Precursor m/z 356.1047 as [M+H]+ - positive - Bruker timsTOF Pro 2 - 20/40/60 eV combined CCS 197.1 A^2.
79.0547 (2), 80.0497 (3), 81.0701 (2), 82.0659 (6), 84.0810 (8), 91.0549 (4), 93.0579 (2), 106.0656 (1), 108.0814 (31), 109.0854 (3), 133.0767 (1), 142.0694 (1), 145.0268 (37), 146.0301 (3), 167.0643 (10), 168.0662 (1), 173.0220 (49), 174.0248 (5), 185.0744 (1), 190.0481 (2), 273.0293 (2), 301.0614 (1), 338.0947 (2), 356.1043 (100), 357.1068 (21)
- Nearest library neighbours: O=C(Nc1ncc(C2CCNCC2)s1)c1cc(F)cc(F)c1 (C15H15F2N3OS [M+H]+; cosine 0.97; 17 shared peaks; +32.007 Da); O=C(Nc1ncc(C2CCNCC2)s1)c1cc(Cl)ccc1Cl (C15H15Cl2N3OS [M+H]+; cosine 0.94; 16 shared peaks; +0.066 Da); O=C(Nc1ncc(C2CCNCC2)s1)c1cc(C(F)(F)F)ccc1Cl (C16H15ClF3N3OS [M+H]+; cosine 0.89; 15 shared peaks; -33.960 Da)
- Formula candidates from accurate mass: C11H19F5NO4P (+0.7 ppm), C10H16ClF2N7O3 (+0.9 ppm), C16H16F3N3OS (+2.3 ppm), C14H13N9OS (+2.9 ppm), C13H15ClFN7O2 (+4.1 ppm); 99 CHNOPSFCl formulas within 10 ppm
- Determine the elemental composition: C16H16F3N3OS
- What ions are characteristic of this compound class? 84.0810 = tetrahydropyridinium (piperidine type)
- Candidate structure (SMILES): O=C(Nc1ncc(C2CCNCC2)s1)c1ccc(C(F)(F)F)cc1
